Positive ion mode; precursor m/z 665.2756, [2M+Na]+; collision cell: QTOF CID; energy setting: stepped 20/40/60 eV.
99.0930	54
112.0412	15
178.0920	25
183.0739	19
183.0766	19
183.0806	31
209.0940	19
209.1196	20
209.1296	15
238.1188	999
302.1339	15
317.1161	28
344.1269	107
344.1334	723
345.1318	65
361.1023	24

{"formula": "C14H19N5O4", "rdbe": "8", "groups": "amide, imide, tertiary amine, piperazine", "smiles": "Cc1nc(CN2CCN(C(=O)CN3C(=O)CCC3=O)CC2)no1"}
